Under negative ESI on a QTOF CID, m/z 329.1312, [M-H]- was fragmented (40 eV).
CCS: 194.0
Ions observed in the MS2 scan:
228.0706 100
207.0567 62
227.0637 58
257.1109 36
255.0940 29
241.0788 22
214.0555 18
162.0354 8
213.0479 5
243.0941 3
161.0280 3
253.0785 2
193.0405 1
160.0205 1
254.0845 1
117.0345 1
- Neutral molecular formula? C18H19FN2O3
- Putative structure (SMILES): CCOc1ccc(C=Cc2ncc(C(=O)O)c(C(C)C)n2)cc1F
